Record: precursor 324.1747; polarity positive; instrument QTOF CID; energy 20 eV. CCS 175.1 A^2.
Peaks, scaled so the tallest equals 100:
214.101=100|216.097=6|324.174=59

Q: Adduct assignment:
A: [M+H]+
Q: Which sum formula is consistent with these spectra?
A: C16H25N3O2S
Q: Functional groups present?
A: amide, tertiary amine, morpholine, thiazole
Q: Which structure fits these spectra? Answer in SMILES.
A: CN1CCOC(CN(C(=O)CC2CCCC2)c2nccs2)C1
